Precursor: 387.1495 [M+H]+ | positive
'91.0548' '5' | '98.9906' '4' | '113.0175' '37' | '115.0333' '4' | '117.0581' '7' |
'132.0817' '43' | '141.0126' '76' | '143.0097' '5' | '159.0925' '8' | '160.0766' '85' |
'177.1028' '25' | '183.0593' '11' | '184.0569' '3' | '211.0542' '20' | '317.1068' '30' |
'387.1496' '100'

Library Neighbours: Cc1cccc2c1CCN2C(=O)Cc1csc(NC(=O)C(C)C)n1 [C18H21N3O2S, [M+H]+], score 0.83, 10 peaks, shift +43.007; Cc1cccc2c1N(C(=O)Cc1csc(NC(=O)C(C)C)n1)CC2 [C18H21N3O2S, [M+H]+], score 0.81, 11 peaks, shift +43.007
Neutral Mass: 386.1413
Candidate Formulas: C19H22N4O3S (+2.5 ppm), C10H21F2N8O4P (+8.0 ppm), C9H23ClF4N8S (+8.1 ppm), C10H23ClF4N6O3 (-8.8 ppm); 123 CHNOPSFCl formulas within 10 ppm
Formula: C19H22N4O3S
Diagnostic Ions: 91.0548 = benzyl/tropylium
Smiles: c1cccc2c1N(CCNC(=O)Cc1csc(NC(=O)C(C)C)n1)C(=O)C2
Name: 2-methyl-N-[4-({[2-(2-oxo-2,3-dihydro-1H-indol-1-yl)ethyl]carbamoyl}methyl)-1,3-thiazol-2-yl]propanamide
Instrument: Bruker timsTOF Pro 2
Collision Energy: 20/40/60 eV combined
Ccs: 191.2
